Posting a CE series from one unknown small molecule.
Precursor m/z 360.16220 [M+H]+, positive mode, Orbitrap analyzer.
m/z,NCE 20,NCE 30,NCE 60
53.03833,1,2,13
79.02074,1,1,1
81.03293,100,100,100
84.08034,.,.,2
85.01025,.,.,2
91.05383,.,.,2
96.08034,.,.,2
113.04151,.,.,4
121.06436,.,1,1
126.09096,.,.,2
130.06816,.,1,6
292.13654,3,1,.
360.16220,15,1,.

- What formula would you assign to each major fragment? 81.03293 C5H5O+, 53.03833 C4H5+
- Formula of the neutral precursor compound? C20H25NO3S
- Structure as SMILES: o1cccc1CSCC1CCN(C(=O)COc2ccccc2C)CC1
